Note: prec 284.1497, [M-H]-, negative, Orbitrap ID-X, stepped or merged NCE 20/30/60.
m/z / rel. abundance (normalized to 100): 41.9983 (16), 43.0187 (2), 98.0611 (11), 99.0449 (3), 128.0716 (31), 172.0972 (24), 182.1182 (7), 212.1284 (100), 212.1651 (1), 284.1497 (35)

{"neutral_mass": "285.1576", "precursor_ion": "C14H22NO5-", "fragments": "212.1284 C11H18NO3-; 172.0972 C8H14NO3-; 128.0716 C6H10NO2-", "formula": "C14H23NO5", "smiles": "O=C(O)CCN(CC1CCCO1)C(=O)C1CCCOC1", "name": "3-[1-(oxan-3-yl)-N-[(oxolan-2-yl)methyl]formamido]propanoic acid"}
